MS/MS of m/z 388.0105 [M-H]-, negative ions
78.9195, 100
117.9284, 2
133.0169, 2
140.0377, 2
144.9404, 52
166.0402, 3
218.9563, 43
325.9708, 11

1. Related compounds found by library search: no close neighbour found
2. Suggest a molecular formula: C17H13BrFN3O2
3. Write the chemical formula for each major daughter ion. 325.9708 C15H6BrFN3-; 218.9563 C9H4BrN2-; 144.9404 C3H2BrN2-; 78.9195 Br-
4. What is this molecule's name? 3-(4-bromo-1H-pyrazol-1-yl)-N-(2-fluoro-5-methoxyphenyl)benzamide
5. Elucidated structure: COc1ccc(F)c(NC(=O)c2cccc(-n3cc(Br)cn3)c2)c1
6. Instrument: Bruker timsTOF Pro 2
7. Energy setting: 60 eV
8. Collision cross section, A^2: 185.6
